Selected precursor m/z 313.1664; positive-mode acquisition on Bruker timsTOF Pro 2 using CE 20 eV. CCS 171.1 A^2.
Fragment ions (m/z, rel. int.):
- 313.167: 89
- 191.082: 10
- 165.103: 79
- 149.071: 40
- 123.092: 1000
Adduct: [M+H]+
Neutral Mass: 312.1586
Precursor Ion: C17H21N4O2+
Fragments: 149.071 C8H9N2O+, 123.092 C7H11N2+
Formula: C17H20N4O2
Rdbe: 10
Groups: methoxy, benzene ring, pyrazole
Smiles: COc1ccccc1-c1noc(CC(C)c2c(C)n[nH]c2C)n1
